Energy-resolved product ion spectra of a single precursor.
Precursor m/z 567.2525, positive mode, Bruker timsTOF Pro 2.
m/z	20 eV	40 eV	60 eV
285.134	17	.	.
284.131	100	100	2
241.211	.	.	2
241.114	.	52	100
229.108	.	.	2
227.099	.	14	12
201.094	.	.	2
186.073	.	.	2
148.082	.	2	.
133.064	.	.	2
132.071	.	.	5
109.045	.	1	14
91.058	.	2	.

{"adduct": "[2M+H]+", "fragments": "284.131 C15H15FN5+; 109.045 C7H6F+", "formula": "C15H14FN5", "smiles": "Cn1nnnc1-c1cccc(NCc2cccc(F)c2)c1"}
